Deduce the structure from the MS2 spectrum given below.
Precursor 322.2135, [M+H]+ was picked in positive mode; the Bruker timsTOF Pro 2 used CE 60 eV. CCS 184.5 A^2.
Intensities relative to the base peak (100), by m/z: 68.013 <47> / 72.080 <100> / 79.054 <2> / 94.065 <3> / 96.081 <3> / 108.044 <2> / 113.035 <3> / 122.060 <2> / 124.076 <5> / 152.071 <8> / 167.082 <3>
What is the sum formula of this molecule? C17H27N3O3
Proposed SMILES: CCC(C)c1cc(C(=O)NC(C(=O)N2CCCC2)C(C)C)on1
